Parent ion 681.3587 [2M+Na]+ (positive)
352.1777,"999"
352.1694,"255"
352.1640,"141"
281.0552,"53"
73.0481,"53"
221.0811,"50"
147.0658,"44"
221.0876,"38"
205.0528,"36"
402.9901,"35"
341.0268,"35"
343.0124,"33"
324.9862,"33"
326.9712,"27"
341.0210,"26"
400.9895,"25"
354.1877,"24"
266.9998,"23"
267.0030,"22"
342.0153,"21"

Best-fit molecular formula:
C17H23N5O2
Propose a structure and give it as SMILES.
C1C(OC)CC(C(=O)N2CCCC2)N1c1ccnc2c1cnn2C
Instrument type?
Bruker timsTOF Pro 2
CE:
60 eV
CCS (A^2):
240.1
